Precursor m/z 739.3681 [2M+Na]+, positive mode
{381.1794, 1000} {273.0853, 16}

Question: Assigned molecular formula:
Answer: C20H26N2O4
Question: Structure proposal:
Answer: O=C1C2C3CCC(O3)C2C(=O)N1CCC(=O)N1CC(C2CC2)C1C1CC1
Question: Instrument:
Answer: Bruker timsTOF Pro 2
Question: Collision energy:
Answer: 40 eV
Question: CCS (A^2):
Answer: 269.8
